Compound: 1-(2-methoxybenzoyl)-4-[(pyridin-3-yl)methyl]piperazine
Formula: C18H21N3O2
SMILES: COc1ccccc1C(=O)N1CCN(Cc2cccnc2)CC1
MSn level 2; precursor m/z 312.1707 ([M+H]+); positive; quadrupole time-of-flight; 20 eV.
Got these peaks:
ions = [(312.1702, 136, "C18H22N3O2+"), (219.1124, 66, "C12H15N2O2+"), (135.0446, 999, "C8H7O2+"), (94.0657, 74, "C6H8N+")]
